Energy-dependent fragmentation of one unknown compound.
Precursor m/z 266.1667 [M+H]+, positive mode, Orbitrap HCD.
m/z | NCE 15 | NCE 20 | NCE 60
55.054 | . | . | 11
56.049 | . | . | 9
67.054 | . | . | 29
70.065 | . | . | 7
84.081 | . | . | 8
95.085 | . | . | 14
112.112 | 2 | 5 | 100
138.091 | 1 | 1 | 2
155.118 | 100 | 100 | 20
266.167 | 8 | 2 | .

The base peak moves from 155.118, C8H15N2O+, at the lowest energy to 112.112, C7H14N+, at the highest.
Q: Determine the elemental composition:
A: C14H20FN3O
Q: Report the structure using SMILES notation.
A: NCCC1CCN(C(=O)Nc2cccc(F)c2)CC1
